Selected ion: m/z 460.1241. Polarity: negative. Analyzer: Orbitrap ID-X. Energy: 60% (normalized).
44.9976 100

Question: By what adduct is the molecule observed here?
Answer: [M+HCOO]-
Question: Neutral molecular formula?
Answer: C22H22FNO4S
Question: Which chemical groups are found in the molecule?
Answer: alcohol, aniline nitrogen, sulfonamide, benzene ring, aryl fluoride
Question: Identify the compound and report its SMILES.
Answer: c1ccc(OCC(O)CN(c2ccc(F)cc2)S(=O)(=O)c2ccc(C)cc2)cc1
